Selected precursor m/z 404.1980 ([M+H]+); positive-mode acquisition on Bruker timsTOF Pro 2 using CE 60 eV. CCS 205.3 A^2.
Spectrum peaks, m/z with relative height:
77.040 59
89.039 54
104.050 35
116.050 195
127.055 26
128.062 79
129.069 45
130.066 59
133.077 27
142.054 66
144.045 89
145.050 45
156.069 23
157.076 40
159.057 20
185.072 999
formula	C24H25N3O3
smiles	c1(C(=O)N2CCC(C(=O)OC)(c3ccccc3)CC2)cn(-c2ccccc2)nc1C
